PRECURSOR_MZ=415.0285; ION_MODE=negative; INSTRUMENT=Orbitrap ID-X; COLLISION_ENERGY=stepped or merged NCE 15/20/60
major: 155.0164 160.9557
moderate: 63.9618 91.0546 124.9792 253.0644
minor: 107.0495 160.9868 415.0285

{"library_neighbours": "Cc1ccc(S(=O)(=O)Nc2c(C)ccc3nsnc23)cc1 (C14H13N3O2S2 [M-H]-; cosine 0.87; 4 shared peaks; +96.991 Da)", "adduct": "[M-H]-", "formula": "C17H18Cl2N2O4S", "precursor_ion": "C17H17Cl2N2O4S-", "fragments": "91.0546 C7H7-; 63.9618 O2S-", "smiles": "Cc1ccc(S(=O)(=O)NNC(=O)CCCOc2ccc(Cl)cc2Cl)cc1"}
